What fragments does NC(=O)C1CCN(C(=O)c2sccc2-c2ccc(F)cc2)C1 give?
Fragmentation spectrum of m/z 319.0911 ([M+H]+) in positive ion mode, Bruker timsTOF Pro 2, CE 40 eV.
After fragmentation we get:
205.0125	100
133.0456	21
177.0173	18
